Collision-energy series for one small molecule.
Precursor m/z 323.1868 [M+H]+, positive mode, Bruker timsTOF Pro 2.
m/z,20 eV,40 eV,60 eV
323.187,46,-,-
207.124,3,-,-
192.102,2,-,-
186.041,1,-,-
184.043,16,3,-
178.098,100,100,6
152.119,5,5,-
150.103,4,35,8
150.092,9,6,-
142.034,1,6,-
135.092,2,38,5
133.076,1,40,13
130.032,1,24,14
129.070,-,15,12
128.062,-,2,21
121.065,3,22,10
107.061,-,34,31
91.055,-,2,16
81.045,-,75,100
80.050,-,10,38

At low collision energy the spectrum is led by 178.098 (C9H12N3O+); at high energy, 81.045 (C4H5N2+) takes over.
fragments	178.098 C9H12N3O+; 150.103 C8H12N3+; 135.092 C8H11N2+; 133.076 C8H9N2+; 129.070 C10H9+; 128.062 C10H8+; 107.061 C6H7N2+; 91.055 C7H7+
formula	C19H22N4O
smiles	C1C(c2cn[nH]c2)CCCN1C(=O)NC1C2Cc3ccccc3C21
